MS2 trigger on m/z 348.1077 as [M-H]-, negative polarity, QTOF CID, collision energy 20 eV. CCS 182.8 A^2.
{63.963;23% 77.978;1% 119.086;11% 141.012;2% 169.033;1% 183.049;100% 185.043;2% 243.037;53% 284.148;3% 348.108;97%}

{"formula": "C18H20FNO3S", "groups": "amide; sulfone; benzene ring; aryl fluoride", "smiles": "Cc1cccc(CS(=O)(=O)CC(=O)NCc2ccc(C)c(F)c2)c1"}
